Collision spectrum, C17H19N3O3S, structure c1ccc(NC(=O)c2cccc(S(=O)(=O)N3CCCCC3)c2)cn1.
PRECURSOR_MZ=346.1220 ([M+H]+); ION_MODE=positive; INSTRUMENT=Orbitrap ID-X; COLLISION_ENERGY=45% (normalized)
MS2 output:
56.049;0.03 "C3H6N+"|70.065;0.02 "C4H8N+"|84.080;1.00 "C5H10N+"|85.088;0.14 "C5H11N+"|96.044;0.08|105.033;0.03 "C7H5O+"|170.060;0.11|198.078;0.20 "C12H10N2O+"|199.086;0.02 "C12H11N2O+"|227.027;0.05|230.068;0.03|346.122;0.06 "C17H20N3O3S+"
